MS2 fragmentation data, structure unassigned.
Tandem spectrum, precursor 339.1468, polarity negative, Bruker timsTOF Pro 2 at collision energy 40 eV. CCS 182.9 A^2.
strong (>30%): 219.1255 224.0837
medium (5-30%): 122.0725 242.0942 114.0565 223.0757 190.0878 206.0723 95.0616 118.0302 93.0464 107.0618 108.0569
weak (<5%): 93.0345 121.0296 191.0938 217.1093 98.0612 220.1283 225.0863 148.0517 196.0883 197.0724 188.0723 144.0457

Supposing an [M-H]- ion, M works out to 339.1468 + 1.0073 = 340.1541 Da.
Tolerance 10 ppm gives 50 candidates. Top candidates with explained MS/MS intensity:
C11H20N10OS -0.4 ppm, 98%
C18H20N4O3 +1.6 ppm, 99%
C16H25N2O4P -3.3 ppm, 96%
C12H21N8O2P +4.6 ppm, 99%
C11H17FN10O2 +6.1 ppm, 100%
Tied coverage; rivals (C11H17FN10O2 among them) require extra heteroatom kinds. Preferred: C18H20N4O3, +1.6 ppm, RDBE 11.
With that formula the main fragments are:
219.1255 C11H15N4O-, loss of C7H4O2
190.0878 C11H12NO2-, loss of C7H7N3O
122.0725 C6H8N3-, loss of C12H11NO3
118.0302 C7H4NO-, loss of C11H15N3O2
95.0616 C5H7N2-, loss of C13H12N2O3
Parts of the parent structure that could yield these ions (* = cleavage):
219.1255 *N1CCCC1C(=O)NCc1ccnc(C)n1
190.0878 *C1CCCN1C(=O)c1ccccc1O
122.0725 *NCc1ccnc(C)n1
95.0616 *c1ccnc(C)n1
Candidate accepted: Cc1nccc(CNC(=O)C2CCCN2C(=O)c2ccccc2O)n1, C18H20N4O3.
